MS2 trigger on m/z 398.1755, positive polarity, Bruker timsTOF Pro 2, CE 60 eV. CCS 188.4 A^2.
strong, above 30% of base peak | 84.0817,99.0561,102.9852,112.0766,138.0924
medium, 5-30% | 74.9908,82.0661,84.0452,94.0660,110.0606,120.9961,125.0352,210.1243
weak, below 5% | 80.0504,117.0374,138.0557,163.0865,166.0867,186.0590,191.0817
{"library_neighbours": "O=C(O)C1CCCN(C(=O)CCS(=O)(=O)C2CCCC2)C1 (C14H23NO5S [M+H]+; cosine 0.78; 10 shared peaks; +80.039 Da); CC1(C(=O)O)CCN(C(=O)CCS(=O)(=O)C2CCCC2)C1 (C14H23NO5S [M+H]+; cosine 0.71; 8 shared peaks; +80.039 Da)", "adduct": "[M+H]+", "neutral_mass": "397.1671", "formula": "C18H27N3O5S", "precursor_ion": "C18H28N3O5S+", "fragments": "138.0924 C8H12NO+, 120.9961 C3H5O3S+, 112.0766 C6H10NO+, 110.0606 C6H8NO+, 102.9852 C3H3O2S+, 99.0561 C4H7N2O+, 94.0660 C6H8N+, 84.0817 C5H10N+", "smiles": "Cc1cc(NC(=O)C2CCN(C(=O)CCS(=O)(=O)C3CCCC3)CC2)no1"}
